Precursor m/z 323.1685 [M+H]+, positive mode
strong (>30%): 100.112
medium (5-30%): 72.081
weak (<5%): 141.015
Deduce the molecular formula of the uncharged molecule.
C16H20F2N4O
Can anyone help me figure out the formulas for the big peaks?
100.112 C6H14N+, 72.081 C4H10N+
Calc. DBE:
8
Which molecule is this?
N-{1-[2-(diethylamino)ethyl]-1H-pyrazol-4-yl}-2,6-difluorobenzamide
Assigned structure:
CCN(CC)CCn1cc(NC(=O)c2c(F)cccc2F)cn1
MS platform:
Bruker timsTOF Pro 2
Collision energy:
40 eV
Collision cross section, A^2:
179.7
